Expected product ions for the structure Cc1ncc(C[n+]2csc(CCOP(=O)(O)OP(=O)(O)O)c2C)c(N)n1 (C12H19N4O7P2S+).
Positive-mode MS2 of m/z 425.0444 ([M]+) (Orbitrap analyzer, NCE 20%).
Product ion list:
122.0709	100	C6H8N3+
126.0368	2	C6H8NS+
303.9807	16	C6H12NO7P2S+
425.0464	2	C12H19N4O7P2S+
